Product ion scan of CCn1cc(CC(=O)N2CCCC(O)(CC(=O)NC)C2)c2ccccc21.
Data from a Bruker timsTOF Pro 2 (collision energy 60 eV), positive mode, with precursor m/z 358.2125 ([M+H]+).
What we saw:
strong (>30%): 96.081 [C6H10N+] 130.066 [C9H8N+] 158.097 [C11H12N+]
medium (5-30%): 103.054 143.074 [C10H9N+]
weak (<5%): 77.039 [C6H5+] 124.076 [C7H10NO+] 128.051 [C9H6N+]
